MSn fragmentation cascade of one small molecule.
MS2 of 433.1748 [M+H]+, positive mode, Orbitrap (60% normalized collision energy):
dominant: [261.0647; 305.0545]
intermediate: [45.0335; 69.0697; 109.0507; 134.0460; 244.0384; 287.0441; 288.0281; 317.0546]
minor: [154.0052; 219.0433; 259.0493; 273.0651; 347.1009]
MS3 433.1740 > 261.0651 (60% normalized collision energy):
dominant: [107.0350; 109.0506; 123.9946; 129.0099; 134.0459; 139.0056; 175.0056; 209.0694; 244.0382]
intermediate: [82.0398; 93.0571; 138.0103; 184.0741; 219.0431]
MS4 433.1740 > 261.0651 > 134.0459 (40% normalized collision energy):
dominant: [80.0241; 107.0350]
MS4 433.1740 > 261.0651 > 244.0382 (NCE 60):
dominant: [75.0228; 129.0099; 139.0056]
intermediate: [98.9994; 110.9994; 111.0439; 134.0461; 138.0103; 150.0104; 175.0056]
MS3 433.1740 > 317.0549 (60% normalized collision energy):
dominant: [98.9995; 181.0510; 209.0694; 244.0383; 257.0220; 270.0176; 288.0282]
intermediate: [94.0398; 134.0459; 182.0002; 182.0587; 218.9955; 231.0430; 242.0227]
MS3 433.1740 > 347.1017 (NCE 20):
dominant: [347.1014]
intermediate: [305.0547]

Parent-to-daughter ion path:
C20H26ClN6O3+ -(C9H16O3)-> C11H10ClN6+ -(H3N)-> C11H7ClN5+
C20H26ClN6O3+ -(C7H16O)-> C13H10ClN6O2+
C20H26ClN6O3+ -(C5H10O)-> C15H16ClN6O2+
Question: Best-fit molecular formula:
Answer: C20H25ClN6O3
Question: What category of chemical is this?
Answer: Purines and purine derivatives
Question: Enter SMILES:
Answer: CC(C)C(CO)Nc1nc(Nc2ccc(C(=O)O)c(Cl)c2)c2ncn(C(C)C)c2n1
Question: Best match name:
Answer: Purvalanol B
